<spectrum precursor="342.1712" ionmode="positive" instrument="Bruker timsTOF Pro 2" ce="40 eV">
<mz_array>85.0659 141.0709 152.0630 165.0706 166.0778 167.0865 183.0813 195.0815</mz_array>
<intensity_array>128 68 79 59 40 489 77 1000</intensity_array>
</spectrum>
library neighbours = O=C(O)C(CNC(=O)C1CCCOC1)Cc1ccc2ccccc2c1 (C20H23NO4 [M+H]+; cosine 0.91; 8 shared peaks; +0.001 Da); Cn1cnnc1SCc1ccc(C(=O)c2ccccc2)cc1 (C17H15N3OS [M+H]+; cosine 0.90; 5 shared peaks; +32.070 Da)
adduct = [M+H]+
candidate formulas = C11H25FN5O4P (+3.2 ppm), C20H23NO4 (+3.6 ppm), C13H28FN3O2S2 (+9.5 ppm); 40 CHNOPSFCl formulas within 10 ppm
formula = C20H23NO4
precursor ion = C20H24NO4+
fragments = 195.0815 C14H11O+, 167.0865 C13H11+, 85.0659 C5H9O+
name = 2-[(naphthalen-2-yl)methyl]-3-[(oxan-2-yl)formamido]propanoic acid
smiles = O=C(O)C(CNC(=O)C1CCCCO1)Cc1ccc2ccccc2c1
